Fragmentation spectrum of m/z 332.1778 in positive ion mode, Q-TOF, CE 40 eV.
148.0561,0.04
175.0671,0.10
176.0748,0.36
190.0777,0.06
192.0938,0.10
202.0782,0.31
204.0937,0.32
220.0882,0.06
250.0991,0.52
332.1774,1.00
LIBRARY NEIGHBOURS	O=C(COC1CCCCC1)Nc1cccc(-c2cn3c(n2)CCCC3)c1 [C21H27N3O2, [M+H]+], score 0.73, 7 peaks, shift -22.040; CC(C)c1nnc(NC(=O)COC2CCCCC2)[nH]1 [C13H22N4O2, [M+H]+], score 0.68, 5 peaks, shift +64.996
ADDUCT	[M+H]+
FORMULA	C18H22FN3O2
SMILES	c1cn(-c2ccc(CNC(=O)COC3CCCCC3)cc2F)cn1
